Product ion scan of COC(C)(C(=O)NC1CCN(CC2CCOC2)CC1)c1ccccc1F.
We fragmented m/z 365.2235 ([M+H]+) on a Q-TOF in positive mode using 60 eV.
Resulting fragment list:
strong (>30%): 70.0657 96.0812 98.0969 121.0453
medium (5-30%): 83.0500 101.0391 103.0544 123.0609 153.0717
weak (<5%): 75.0239 77.0393 80.0502 82.0653 83.0735 91.0547 94.0648 123.0247 138.0718 149.0407 176.0875
